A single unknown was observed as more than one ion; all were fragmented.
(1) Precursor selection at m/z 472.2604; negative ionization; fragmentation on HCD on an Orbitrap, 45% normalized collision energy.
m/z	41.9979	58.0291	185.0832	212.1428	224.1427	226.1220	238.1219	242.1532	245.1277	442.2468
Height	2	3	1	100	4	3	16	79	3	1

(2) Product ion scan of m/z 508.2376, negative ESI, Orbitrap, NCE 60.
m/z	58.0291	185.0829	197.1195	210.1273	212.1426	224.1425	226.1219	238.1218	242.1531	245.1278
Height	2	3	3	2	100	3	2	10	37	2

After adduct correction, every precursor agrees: 473.2677 from 472.2604 as [M-H]-; 473.2682 from 508.2376 as [M+Cl]-.
1. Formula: C29H35N3O3
2. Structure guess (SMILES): c12cccc(CC)c1[nH]c1c2CCOC1(CC)CC(=O)NCC1CC(=O)N(Cc2ccccc2)C1
